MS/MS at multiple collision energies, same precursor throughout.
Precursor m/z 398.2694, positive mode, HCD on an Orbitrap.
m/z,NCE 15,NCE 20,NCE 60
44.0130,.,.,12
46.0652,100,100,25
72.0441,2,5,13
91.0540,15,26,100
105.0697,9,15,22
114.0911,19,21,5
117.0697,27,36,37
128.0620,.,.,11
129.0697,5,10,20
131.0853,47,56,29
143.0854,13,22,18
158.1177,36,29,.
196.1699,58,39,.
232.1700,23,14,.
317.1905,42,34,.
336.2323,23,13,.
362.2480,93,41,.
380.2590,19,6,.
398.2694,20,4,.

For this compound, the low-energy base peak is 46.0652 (C2H8N+) and the high-energy base peak is 91.0540 (C7H7+).
Adduct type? [M+H-H2O]+. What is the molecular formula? C25H37NO4. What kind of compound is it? Fatty Acyls / Eicosanoids. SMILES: CCNC(=O)CCCC=CCC1C(O)CC(O)C1C=CC(O)CCc1ccccc1. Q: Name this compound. Bimatoprost.
